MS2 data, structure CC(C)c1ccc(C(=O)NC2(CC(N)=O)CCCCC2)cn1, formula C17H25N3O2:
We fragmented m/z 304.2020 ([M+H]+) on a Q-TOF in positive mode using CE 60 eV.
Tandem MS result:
**intense [> 30 %]** 149.071 [C8H9N2O+] 150.079 [C8H10N2O+]
**moderate [5–30 %]** 165.103 [C9H13N2O+] 120.082 [C8H10N+] 106.066 [C7H8N+] 122.048 [C6H6N2O+] 107.073 [C7H9N+]
**faint [≤ 5 %]** 148.076 [C9H10NO+]
Ion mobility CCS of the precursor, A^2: 180.0
